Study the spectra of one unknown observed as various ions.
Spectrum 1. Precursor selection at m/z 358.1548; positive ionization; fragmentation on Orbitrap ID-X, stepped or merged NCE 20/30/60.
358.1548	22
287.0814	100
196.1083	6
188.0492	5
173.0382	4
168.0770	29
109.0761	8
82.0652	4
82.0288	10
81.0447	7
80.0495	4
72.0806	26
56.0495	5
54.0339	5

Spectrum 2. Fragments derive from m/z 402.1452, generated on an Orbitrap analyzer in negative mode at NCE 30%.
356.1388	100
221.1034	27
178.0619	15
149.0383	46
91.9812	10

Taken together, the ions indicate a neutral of 357.1475 from 358.1548 as [M+H]+; 357.1470 from 402.1452 as [M+HCOO]-.
Formula	C14H23N5O4S
Fragments	from the [M+HCOO]- precursor, 356.1388 C14H22N5O4S-, 178.0619 C8H8N3O2-, 149.0383 C4H9N2O2S-, 91.9812 CH2NO2S-
Smiles	Cn1c(N2CCC(NS(=O)(=O)N3CCCC3)C2)cc(=O)n(C)c1=O
